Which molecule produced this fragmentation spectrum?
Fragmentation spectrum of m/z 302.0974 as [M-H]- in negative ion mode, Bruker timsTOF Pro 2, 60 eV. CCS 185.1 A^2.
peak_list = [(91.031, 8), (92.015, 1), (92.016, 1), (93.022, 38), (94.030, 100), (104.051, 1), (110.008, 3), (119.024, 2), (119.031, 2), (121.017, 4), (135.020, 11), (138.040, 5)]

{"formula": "C15H17N3O2S", "smiles": "CC(NC(=O)c1ccc(O)nc1)c1nc2c(s1)CCCC2"}
